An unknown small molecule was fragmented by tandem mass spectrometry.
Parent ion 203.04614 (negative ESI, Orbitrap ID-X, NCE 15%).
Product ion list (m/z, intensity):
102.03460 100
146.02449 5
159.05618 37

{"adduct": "[M-H]-", "neutral_mass": "204.0535", "neutral_losses": "CO2 (carbon dioxide) to 159.05618", "formula": "C10H8N2O3", "rdbe": "8", "smiles": "Cn1nc(C(=O)O)c2ccccc2c1=O"}
